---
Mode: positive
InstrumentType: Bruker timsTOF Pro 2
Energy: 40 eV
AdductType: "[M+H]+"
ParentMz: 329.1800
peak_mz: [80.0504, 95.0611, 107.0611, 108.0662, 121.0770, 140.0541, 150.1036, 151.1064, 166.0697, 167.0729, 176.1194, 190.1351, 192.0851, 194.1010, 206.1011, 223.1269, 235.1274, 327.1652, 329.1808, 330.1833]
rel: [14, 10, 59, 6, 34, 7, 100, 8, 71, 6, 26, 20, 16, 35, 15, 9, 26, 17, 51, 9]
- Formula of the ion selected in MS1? C18H25N4S+
- Which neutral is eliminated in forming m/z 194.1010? C7H9N3
- Formula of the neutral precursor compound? C18H24N4S
- rdbe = 9
- Predicted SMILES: Nc1cc(CN2CCCC(c3nc4c(s3)CCCC4)C2)ccn1
- Proposed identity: 4-{[3-(4,5,6,7-tetrahydro-1,3-benzothiazol-2-yl)piperidin-1-yl]methyl}pyridin-2-amine
